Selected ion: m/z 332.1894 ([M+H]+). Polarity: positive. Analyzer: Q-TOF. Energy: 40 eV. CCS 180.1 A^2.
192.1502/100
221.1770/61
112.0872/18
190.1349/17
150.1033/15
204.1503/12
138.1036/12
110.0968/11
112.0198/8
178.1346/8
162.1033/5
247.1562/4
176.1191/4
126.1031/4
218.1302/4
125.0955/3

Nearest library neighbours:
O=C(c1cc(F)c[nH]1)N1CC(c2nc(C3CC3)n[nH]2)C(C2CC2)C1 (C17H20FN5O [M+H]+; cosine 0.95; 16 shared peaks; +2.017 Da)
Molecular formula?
C17H22FN5O
Which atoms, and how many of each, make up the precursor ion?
C17H23FN5O+
What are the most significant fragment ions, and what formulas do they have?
112.0872 C5H10N3+, 112.0198 C5H3FNO+, 110.0968 C7H12N+
Please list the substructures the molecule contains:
amide, pyrrolidine, aryl fluoride
Canonical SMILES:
CC(C)c1n[nH]c(C2CN(C(=O)c3cc(F)c[nH]3)CC2C2CC2)n1
